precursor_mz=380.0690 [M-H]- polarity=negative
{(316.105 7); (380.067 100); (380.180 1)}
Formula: C17H14F3N3O2S
Class: Organoheterocyclic compounds > Azoles > Pyrazoles
Groups: sulfonamide; benzene ring; pyrazole; trifluoromethyl
Smiles: c1cc(-c2cc(C(F)(F)F)nn2-c2ccc(S(N)(=O)=O)cc2)ccc1C
Name: celecoxib
Instrument: Orbitrap ID-X
Collision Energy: 20% (normalized)
